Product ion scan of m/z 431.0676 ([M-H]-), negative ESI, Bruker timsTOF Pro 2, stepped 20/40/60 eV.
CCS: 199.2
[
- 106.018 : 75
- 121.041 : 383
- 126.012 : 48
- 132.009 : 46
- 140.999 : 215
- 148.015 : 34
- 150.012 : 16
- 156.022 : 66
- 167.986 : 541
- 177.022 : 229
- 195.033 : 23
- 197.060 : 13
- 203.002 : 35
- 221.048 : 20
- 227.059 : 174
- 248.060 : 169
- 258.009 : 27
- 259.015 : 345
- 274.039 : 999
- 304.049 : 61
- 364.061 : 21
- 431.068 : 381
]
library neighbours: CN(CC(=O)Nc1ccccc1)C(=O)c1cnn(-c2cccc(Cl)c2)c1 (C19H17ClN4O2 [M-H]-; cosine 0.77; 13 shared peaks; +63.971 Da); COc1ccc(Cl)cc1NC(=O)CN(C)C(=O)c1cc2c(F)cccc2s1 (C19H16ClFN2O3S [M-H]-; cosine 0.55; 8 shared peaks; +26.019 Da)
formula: C20H18Cl2N4O3
precursor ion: C20H17Cl2N4O3-
fragments: 274.039 C13H9ClN3O2-, 227.059 C10H12ClN2O2-, 177.022 C9H6ClN2-, 167.986 C7H3ClNO2-, 121.041 C6H5N2O-
smiles: COc1ccc(Cl)cc1NC(=O)CN(C)C(=O)c1cnn(-c2cccc(Cl)c2)c1
